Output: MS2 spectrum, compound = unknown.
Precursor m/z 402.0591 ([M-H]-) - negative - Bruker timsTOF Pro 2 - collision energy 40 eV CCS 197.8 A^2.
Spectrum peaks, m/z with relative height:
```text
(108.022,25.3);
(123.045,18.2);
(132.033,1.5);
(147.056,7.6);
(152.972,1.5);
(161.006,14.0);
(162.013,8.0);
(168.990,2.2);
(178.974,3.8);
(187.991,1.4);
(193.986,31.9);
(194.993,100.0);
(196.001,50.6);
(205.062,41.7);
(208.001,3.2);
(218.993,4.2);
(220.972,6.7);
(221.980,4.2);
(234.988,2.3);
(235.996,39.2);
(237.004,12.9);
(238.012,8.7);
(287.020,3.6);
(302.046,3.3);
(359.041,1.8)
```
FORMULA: C18H17N3O4S2
SMILES: COc1ccccc1OCC(=O)Nc1nc(-c2cccs2)c(NC(C)=O)s1
